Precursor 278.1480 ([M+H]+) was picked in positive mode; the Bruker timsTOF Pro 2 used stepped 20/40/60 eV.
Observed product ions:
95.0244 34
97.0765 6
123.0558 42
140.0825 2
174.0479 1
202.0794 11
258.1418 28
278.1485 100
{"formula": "C12H18F3N3O", "smiles": "CCn1cc(C(=O)NC(C(C)(C)C)C(F)(F)F)cn1"}
